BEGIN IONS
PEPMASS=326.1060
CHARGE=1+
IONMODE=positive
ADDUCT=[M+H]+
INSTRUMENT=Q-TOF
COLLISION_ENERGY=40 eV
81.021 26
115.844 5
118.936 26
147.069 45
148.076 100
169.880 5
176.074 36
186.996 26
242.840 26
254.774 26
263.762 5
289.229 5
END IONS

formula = C15H19NO5S
smiles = Cc1ccc(NC(=O)CS(=O)(=O)C2CCCC2)cc1C(=O)O
